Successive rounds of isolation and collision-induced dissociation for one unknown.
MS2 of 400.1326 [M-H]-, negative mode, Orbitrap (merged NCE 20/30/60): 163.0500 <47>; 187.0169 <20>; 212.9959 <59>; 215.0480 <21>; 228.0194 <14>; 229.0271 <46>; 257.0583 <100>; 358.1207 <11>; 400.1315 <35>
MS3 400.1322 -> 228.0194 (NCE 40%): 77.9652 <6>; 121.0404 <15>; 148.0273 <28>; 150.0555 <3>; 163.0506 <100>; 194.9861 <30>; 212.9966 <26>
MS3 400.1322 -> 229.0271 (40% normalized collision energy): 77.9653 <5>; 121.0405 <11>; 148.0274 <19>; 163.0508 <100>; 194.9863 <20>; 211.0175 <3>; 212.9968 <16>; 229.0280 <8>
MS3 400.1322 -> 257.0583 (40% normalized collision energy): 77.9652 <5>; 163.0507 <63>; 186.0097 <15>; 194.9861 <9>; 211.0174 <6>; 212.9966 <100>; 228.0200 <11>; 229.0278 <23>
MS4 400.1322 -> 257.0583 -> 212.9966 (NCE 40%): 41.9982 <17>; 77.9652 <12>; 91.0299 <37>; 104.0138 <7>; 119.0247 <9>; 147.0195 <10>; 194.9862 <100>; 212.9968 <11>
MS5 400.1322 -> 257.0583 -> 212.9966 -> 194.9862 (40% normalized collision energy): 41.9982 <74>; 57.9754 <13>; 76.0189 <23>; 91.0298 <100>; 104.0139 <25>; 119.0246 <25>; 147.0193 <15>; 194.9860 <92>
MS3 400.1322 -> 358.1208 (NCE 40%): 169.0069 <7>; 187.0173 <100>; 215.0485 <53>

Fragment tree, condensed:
C20H22N3O4S- -(C2H2O)-> C18H20N3O3S-
Formula: C20H23N3O4S
Smiles: CCOc1ccc(NC(C)=O)cc1S(=O)(=O)NCCc1c[nH]c2ccccc12
